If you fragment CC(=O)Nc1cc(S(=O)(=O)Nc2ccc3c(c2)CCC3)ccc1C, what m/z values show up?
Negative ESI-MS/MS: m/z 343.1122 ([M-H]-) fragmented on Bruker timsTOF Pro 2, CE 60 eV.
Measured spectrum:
|MZ|I [%]|label|
|:---|:---|:---|
|147.069|100|C9H9NO-|
|105.059|73|C7H7N-|
|132.082|41|C9H10N-|
|132.045|35|C8H6NO-|
|104.051|26|C7H6N-|
|129.059|14|C9H7N-|
|130.065|8|C9H8N-|
|102.035|5|C7H4N-|
|131.073|4||
|146.060|3|C9H8NO-|
|131.076|2||
Collision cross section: 183.1
